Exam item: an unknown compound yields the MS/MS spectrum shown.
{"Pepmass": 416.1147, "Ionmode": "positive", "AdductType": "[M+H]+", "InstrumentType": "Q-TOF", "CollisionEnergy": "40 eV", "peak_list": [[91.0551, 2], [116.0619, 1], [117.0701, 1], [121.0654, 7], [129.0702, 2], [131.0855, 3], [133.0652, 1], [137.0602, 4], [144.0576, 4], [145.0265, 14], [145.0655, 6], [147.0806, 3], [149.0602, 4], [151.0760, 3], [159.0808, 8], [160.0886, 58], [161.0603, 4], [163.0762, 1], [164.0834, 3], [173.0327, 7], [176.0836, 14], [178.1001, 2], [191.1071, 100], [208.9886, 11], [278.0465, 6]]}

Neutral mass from [M+H]+: 416.1147 - 1.0073 = 415.1074 Da.
Taking C19H20F3NO4S from the 199 candidates at 10 ppm (+2.2 ppm error, RDBE 9).
Proposed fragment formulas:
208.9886 C7H4F3O2S+, loss of C12H17NO2
191.1071 C12H15O2+, loss of C7H6F3NO2S
176.0836 C11H12O2+, loss of C8H9F3NO2S
160.0886 C11H12O+, loss of C8H9F3NO3S
145.0265 C7H4F3+, loss of C12H17NO4S
Verdict: COc1ccc(C2CCCN2S(=O)(=O)c2ccc(C(F)(F)F)cc2)cc1OC (formula C19H20F3NO4S).
Record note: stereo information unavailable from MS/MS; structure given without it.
